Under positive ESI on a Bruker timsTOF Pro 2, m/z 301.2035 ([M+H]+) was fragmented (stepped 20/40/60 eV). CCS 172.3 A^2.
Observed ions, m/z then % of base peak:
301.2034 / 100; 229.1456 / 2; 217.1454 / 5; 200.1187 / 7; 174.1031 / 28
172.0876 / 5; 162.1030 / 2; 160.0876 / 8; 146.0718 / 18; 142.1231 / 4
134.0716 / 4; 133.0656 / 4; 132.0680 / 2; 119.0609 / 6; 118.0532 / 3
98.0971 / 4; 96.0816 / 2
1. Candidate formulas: C14H25FN4O2 (+0.2 ppm), C15H29N2O2P (-1.5 ppm), C16H29ClN2O (-2.1 ppm), C17H24N4O (+4.0 ppm), C14H28N4OS (-7.2 ppm); 11 CHNOPSFCl formulas within 10 ppm
2. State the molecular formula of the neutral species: C17H24N4O
3. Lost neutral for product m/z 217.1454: C5H8O
4. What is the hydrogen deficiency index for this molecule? 8
5. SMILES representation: N1(C2CCOCC2)CCCN(c2nc3ccccc3[nH]2)CC1
6. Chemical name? 2-[4-(oxan-4-yl)-1,4-diazepan-1-yl]-1H-1,3-benzodiazole
